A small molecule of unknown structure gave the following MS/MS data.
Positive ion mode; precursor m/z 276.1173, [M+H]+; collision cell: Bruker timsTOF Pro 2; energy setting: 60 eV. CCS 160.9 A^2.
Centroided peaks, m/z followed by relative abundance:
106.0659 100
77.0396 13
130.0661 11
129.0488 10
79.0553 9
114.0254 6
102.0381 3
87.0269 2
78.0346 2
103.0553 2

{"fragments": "130.0661 C9H8N+; 129.0488 C5H9N2S+; 114.0254 C4H6N2S+; 106.0659 C7H8N+; 79.0553 C6H7+; 77.0396 C6H5+", "diagnostic_ions": "77.0396 = phenyl", "formula": "C14H17N3OS", "groups": "amide, aniline nitrogen, benzene ring, thiazole", "smiles": "CCc1cnc(NCc2ccccc2NC(C)=O)s1"}
